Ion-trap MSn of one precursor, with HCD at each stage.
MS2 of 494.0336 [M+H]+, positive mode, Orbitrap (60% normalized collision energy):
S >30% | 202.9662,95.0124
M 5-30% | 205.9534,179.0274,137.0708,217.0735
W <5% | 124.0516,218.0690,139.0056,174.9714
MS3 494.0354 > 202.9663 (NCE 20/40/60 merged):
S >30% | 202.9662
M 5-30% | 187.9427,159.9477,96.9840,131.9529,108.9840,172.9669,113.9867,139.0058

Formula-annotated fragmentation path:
C21H18Cl2N3O5S+ -(C13H13N3O3S)-> C8H5Cl2O2+
1. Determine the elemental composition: C21H17Cl2N3O5S
2. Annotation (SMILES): COc1ccc(NC(=O)c2ccco2)cc1NC(=S)NC(=O)c1cc(Cl)cc(Cl)c1OC
